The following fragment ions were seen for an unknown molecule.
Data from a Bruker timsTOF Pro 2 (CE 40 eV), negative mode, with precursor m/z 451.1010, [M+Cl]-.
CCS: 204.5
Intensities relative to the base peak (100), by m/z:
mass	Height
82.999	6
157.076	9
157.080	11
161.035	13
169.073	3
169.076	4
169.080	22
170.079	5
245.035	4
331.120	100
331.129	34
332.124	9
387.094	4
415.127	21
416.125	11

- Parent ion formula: C23H20ClN4O2S-
- Which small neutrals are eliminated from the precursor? ClH (hydrogen chloride) to 415.127
- Elemental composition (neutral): C23H20N4O2S
- Index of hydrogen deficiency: 16
- Can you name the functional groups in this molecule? amide, benzene ring, pyrrolidine, thiophene, imidazole
- Any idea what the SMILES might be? c1(NC(=O)c2cccs2)cccc(C(=O)N2CCCC2c2nc3ccccc3[nH]2)c1
